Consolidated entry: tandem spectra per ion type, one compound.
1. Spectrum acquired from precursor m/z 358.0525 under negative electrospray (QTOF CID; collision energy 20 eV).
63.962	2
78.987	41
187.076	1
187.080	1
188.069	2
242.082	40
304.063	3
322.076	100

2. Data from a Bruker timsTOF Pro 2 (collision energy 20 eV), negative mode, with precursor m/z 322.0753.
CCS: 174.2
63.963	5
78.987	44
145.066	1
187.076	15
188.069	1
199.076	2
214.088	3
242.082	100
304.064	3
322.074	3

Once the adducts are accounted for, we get 323.0831 from 358.0525 as [M+Cl]-, 323.0826 from 322.0753 as [M-H]-.
Q: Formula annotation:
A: C15H17NO5S
Q: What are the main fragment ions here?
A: from the [M-H]- precursor, 242.082 C14H12NO3-; 187.076 C12H11O2-; 78.987 CH3O2S-; 63.963 O2S-
Q: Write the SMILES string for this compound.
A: CCc1ccc2occ(C(=O)NC3CS(=O)(=O)CC3O)c2c1
